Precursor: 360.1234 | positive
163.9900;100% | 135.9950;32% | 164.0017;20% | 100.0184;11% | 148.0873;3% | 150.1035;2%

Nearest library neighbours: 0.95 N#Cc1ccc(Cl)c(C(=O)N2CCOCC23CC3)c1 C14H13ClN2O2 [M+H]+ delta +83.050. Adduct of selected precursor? [M+H]+. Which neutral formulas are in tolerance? C15H17N7O2S (-0.9 ppm), C19H18FNO5 (-2.2 ppm), C13H26ClNO6S (-2.3 ppm), C15H14F5N5 (-2.3 ppm), C17H18ClN5O2 (+3.4 ppm); 88 CHNOPSFCl formulas within 10 ppm. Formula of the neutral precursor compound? C17H18ClN5O2. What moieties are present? amide, alcohol, nitrile, benzene ring, piperidine, aryl chloride. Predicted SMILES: Cn1cnnc1CC1(O)CCCN(C(=O)c2cc(C#N)ccc2Cl)C1. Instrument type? Bruker timsTOF Pro 2. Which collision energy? 60 eV. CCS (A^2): 184.1.
